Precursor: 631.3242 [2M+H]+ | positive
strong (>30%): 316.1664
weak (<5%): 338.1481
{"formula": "C17H21N3O3", "fragments": "316.1664 C17H22N3O3+", "instrument": "Bruker timsTOF Pro 2", "collision_energy": "20 eV", "ccs": "249.7"}
